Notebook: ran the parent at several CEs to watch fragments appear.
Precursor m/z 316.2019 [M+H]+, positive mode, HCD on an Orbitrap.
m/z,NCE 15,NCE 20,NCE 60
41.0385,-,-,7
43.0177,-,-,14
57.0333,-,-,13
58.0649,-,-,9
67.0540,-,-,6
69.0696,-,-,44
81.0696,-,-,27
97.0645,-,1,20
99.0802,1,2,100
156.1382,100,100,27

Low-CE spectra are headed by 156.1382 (C9H18NO+); high-CE spectra are headed by 99.0802 (C6H11O+).
FORMULA: C18H25N3O2
SMILES: Cc1cccc(-c2nnc(C(C)N(C)CC3CCOCC3)o2)c1
